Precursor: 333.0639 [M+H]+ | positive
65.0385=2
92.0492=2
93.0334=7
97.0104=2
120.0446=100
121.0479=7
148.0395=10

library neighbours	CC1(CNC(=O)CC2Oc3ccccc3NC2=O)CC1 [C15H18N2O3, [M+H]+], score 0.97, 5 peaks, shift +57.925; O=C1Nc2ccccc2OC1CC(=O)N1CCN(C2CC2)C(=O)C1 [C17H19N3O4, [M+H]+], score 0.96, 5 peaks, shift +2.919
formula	C16H13ClN2O4
fragments	148.0395 C8H6NO2+; 120.0446 C7H6NO+; 93.0334 C6H5O+
groups	amide, lactam, phenol, benzene ring, aryl chloride
smiles	O=C(CC1Oc2ccccc2NC1=O)Nc1ccc(O)c(Cl)c1
name	N-(3-chloro-4-hydroxyphenyl)-2-(3-oxo-3,4-dihydro-2H-1,4-benzoxazin-2-yl)acetamide
instrument	Bruker timsTOF Pro 2
collision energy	60 eV
ccs	178.0
